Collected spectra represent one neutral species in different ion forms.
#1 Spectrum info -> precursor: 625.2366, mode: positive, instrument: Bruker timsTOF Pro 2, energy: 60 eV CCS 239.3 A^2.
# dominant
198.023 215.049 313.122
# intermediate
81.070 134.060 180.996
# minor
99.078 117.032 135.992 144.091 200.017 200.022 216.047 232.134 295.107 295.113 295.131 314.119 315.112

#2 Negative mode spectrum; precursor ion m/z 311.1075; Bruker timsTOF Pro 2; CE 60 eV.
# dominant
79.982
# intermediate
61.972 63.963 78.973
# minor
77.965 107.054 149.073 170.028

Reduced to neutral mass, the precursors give 312.1147 from 625.2366 as [2M+H]+; 312.1148 from 311.1075 as [M-H]-.
- Neutral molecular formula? C14H20N2O4S
- Fragment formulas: from the [M-H]- precursor, 79.982 H2NO2S-; 78.973 HNO2S-; 63.963 O2S-; 61.972 NOS-
- Annotation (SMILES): Cc1ccc(S(N)(=O)=O)c(C(=O)NC2CCCOCC2)c1
